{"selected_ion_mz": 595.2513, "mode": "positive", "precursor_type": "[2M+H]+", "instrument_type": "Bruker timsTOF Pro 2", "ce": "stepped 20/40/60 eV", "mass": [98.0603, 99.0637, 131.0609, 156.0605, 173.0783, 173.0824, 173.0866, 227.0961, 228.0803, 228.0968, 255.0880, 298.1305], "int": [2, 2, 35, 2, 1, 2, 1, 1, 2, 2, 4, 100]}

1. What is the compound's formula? C15H15N5O2
2. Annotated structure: CN1CC(c2nc(Cc3c[nH]c4ncccc34)no2)CC1=O
